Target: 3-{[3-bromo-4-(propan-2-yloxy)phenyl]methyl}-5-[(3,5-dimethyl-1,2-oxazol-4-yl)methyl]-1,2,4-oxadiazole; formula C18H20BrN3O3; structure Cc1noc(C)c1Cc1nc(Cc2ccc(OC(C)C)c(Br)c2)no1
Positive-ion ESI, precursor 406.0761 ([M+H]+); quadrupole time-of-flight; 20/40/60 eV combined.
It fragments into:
BEGIN PEAKS
68.050 8 (C4H6N+)
110.061 45 (C6H8NO+)
148.064 20
180.077 12 (C8H10N3O2+)
184.960 100 (C7H6BrO+)
226.982 8 (C8H8BrN2O+)
364.030 94 (C15H15BrN3O3+)
406.076 15 (C18H21BrN3O3+)
END PEAKS
